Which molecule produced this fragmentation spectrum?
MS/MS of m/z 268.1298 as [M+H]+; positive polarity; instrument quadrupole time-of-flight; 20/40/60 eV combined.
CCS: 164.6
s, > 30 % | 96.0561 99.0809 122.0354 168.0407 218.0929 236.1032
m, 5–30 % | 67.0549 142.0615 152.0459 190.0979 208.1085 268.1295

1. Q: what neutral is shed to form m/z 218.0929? CH6O2
2. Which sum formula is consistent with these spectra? C12H17N3O4
3. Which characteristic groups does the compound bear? carboxylic acid; amide; methoxy; pyrazole
4. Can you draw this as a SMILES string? COC(C(=O)Nc1ccn(CC(=O)O)n1)C1CCC1
5. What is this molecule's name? 2-[3-(2-cyclobutyl-2-methoxyacetamido)-1H-pyrazol-1-yl]acetic acid
